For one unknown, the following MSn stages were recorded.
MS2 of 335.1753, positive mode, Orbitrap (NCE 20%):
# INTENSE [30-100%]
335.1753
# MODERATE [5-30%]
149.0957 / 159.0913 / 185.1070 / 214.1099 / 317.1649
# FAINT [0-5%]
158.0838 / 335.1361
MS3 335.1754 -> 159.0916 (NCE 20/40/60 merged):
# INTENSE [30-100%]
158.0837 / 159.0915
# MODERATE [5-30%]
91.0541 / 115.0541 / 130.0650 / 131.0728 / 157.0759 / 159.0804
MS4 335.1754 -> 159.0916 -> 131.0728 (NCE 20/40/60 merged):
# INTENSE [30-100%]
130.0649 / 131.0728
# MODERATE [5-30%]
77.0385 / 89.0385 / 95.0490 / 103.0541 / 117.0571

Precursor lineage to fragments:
C21H23N2O2+ -(C11H12O2)-> C10H11N2+ -(CH2N)-> C9H9N+
ADDUCT: [M+H]+
FORMULA: C21H22N2O2
NAME: 2-(3,4-dimethylphenoxy)-N-(2-methyl-8-quinolinyl)propanamide
SMILES: Cc1ccc2cccc(NC(=O)C(C)Oc3ccc(C)c(C)c3)c2n1
